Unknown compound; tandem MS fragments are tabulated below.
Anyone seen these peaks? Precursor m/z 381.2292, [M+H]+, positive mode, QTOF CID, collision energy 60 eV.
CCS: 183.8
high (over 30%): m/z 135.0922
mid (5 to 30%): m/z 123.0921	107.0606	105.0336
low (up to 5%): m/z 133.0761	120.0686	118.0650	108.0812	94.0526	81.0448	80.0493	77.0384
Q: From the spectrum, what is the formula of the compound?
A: C22H28N4O2
Q: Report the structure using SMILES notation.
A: CC1(C(=O)NCc2cnc3n2CCCC3)CCCN(C(=O)c2ccccc2)C1
